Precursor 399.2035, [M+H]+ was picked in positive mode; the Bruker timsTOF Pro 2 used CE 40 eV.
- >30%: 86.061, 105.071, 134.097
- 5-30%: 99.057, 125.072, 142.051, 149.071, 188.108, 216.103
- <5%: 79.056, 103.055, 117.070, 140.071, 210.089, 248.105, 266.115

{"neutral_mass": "398.1954", "fragments": "216.103 C13H14NO2+; 188.108 C12H14NO+; 149.071 C8H9N2O+; 142.051 C6H8NO3+; 134.097 C9H12N+; 125.072 C6H9N2O+; 105.071 C8H9+; 86.061 C4H8NO+", "formula": "C21H26N4O4", "smiles": "CCc1nnc(C2CC(O)CN2C(=O)C2CC(=O)N(CCc3ccccc3)C2)o1"}
